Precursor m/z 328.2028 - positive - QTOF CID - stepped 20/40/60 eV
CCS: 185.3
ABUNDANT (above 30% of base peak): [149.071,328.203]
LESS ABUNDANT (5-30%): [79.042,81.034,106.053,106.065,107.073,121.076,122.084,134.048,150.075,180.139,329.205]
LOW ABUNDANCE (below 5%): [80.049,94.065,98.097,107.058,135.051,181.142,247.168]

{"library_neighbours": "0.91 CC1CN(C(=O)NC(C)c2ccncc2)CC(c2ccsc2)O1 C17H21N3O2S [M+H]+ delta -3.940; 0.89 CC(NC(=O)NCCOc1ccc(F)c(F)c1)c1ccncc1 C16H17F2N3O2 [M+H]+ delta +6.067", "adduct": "[M+H]+", "formula": "C19H25N3O2", "precursor_ion": "C19H26N3O2+", "groups": "urea; pyridine; furan", "smiles": "C1(N(Cc2ccoc2)C(=O)NC(C)c2ccncc2)CCCCC1"}
